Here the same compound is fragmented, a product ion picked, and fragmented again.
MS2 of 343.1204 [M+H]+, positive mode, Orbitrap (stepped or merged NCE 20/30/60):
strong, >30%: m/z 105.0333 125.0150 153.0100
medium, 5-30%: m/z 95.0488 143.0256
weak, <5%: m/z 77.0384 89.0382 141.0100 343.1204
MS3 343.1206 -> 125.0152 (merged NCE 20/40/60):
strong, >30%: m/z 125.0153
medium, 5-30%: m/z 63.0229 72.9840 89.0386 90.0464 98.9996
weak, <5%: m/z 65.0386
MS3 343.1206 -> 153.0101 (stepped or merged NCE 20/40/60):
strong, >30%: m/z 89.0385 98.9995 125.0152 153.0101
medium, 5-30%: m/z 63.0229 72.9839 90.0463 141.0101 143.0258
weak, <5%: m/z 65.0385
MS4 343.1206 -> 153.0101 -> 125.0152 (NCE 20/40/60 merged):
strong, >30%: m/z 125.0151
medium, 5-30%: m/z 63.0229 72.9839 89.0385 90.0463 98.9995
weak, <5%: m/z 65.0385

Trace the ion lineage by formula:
C19H20ClN2O2+ -(C12H14N2O2)-> C7H6Cl+
C19H20ClN2O2+ -(C11H14N2O)-> C8H6ClO+ -(CO)-> C7H6Cl+
Question: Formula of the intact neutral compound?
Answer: C19H19ClN2O2
Question: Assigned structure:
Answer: Cc1ccc(Cl)cc1C(=O)N1CCN(C(=O)c2ccccc2)CC1
